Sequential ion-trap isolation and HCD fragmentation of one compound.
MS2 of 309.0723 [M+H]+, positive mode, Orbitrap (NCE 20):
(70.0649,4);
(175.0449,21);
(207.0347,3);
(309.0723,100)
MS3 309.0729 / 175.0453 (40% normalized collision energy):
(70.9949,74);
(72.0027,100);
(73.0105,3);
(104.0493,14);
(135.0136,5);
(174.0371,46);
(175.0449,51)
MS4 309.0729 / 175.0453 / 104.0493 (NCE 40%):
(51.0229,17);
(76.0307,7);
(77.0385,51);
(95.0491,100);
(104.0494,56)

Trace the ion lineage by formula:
C14H17N2O2S2+, minus C4H8NO2S gives C10H9NS+
Q: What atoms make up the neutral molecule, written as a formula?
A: C14H16N2O2S2
Q: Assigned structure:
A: Cc1csc(-c2ccc(S(=O)(=O)NC3(C)CC3)cc2)n1
